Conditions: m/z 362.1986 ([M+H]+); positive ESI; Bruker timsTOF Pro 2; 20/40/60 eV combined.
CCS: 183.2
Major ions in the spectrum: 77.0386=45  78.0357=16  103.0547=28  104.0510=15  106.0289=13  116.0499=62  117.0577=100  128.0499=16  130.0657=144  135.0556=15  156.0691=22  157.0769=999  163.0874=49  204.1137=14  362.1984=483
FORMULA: C21H23N5O
SMILES: O=C(c1ccccn1)N1CCCN(Cc2ccn(-c3ccccc3)n2)CC1
